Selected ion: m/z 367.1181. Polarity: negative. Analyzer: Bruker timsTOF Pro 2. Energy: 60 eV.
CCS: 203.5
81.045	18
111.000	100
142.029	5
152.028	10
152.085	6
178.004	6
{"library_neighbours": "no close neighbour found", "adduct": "[M+HCOO]-", "formula": "C15H19ClN4O2", "smiles": "COCC(NC(=O)NCc1ccnn1C)c1ccc(Cl)cc1", "name": "1-[1-(4-chlorophenyl)-2-methoxyethyl]-3-[(1-methyl-1H-pyrazol-5-yl)methyl]urea"}
